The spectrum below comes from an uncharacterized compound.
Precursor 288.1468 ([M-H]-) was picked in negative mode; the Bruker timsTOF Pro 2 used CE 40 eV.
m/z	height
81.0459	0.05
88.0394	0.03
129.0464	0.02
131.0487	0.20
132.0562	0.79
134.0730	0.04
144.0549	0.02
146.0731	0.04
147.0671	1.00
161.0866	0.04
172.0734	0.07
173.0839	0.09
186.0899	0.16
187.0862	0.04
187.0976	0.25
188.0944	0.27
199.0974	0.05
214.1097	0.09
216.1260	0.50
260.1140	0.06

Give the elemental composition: C14H19N5O2. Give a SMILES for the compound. COCC(=O)N1CCC(Nc2ccc3nc(C)cn3n2)C1.
